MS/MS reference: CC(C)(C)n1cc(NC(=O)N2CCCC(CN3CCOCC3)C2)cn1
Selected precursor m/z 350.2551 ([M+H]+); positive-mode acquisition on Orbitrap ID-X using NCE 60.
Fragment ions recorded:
100.075		100 "C5H10NO+"
98.096		23 "C6H12N+"
44.049		20 "C2H6N+"
110.035		18 "C4H4N3O+"
211.144		7 "C11H19N2O2+"
70.065		5 "C4H8N+"
124.076		5 "C7H10NO+"
96.081		5 "C6H10N+"
56.049		3 "C3H6N+"
69.070		2 "C5H9+"
